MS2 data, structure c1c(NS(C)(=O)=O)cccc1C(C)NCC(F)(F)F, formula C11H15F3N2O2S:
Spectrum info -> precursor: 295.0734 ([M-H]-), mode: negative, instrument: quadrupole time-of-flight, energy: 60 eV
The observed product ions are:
#	peak_mz	norm. int.
1	63.963	4
2	68.997	17
3	76.970	34
4	116.051	92
5	117.058	55
6	118.066	100
7	120.082	14
8	157.075	3
9	181.020	19
10	196.045	72
11	197.053	7
12	215.079	4
